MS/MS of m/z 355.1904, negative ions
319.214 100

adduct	[M+Cl]-
formula	C17H28N4O2
precursor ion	C17H28ClN4O2-
neutral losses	ClH (hydrogen chloride) to 319.214
smiles	CN1CC(C(=O)Nc2cc(C(C)(C)C)nn2C(C)(C)C)CC1=O
instrument	Orbitrap ID-X
collision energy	NCE 20%
